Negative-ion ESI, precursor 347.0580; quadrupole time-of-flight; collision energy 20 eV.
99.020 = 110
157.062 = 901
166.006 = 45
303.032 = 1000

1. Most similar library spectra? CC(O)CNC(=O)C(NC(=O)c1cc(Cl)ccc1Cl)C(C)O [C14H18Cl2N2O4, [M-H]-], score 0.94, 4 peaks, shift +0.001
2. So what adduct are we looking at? [M-H]-
3. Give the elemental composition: C14H18Cl2N2O4
4. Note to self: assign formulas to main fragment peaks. 303.032 C12H13Cl2N2O3-; 166.006 C8H5ClNO-; 157.062 C6H9N2O3-
5. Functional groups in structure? amide, alcohol, benzene ring, aryl chloride
6. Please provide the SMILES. CC(CO)NC(=O)C(NC(=O)c1cc(Cl)ccc1Cl)C(C)O
